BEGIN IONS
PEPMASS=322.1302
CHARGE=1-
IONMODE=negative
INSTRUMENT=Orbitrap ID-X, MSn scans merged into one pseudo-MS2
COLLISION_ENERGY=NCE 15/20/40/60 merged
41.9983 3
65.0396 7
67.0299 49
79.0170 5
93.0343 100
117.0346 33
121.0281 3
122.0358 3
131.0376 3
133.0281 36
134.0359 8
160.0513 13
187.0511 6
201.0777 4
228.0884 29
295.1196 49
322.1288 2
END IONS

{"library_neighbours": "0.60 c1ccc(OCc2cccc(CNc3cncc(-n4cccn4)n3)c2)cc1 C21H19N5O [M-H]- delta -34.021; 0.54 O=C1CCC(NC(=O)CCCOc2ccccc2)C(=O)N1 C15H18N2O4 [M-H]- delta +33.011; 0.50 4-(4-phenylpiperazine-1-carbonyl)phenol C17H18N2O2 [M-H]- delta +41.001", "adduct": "[M-H]-", "candidate_formulas": "C14H21ClF3N3 (-0.4 ppm), C17H17N5O2 (-2.3 ppm), C10H22FN7S2 (+3.9 ppm); 16 CHNOPSFCl formulas within 5 ppm", "formula": "C17H17N5O2", "name": "5-{[3-(1H-imidazol-1-yl)propyl]amino}-2-(phenoxymethyl)-1,3-oxazole-4-carbonitrile", "smiles": "N#Cc1nc(COc2ccccc2)oc1NCCCn1ccnc1"}
